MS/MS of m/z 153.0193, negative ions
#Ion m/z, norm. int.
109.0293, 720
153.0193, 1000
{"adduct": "[M-H]-", "candidate_formulas": "C7H6O4 (-0.2 ppm), C5H8F2OS (+1.2 ppm)", "formula": "C7H6O4", "fragments": "109.0293 C6H5O2-", "class": "Benzene and substituted derivatives / Benzoic acids and derivatives", "smiles": "O=C(O)c1cccc(O)c1O", "name": "2,3-Dihydroxybenzoic acid", "instrument": "Orbitrap ID-X", "collision_energy": "20% (normalized)"}
